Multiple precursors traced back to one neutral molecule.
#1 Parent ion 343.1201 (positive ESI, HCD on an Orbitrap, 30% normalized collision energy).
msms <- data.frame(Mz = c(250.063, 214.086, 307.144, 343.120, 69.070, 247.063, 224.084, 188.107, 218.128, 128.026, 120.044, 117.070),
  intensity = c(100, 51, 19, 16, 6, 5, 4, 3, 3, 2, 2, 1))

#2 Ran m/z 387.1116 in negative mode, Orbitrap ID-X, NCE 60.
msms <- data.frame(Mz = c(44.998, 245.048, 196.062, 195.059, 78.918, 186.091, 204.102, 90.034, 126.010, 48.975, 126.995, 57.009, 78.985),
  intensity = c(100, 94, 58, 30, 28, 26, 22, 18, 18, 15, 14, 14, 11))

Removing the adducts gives 342.1128 from 343.1201 as [M+H]+; 342.1134 from 387.1116 as [M+HCOO]-.
{"formula": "C19H19ClN2O2", "fragments": "from the [M+H]+ precursor, 307.144 C19H19N2O2+, 250.063 C13H13ClNO2+, 247.063 C13H12ClN2O+, 214.086 C13H12NO2+, 69.070 C5H9+", "smiles": "O=C(Nc1ccccc1)c1ccc(Cl)c(NC(=O)C2CCCC2)c1"}
